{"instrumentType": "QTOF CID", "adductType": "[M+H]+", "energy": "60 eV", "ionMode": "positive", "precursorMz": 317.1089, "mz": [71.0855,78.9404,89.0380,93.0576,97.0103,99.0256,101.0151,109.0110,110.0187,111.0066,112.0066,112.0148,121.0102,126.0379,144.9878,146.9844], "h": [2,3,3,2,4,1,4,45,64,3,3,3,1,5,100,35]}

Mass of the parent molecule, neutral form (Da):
316.1012
Provide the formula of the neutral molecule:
C14H21ClN2O2S
Annotate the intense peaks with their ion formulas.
144.9878 C6H6ClS+, 126.0379 C6H8NS+, 110.0187 C6H6S+, 109.0110 C6H5S+, 97.0103 C5H5S+
Structure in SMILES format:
CC(C)(C)CC(=O)NCC(=O)NCCc1ccc(Cl)s1
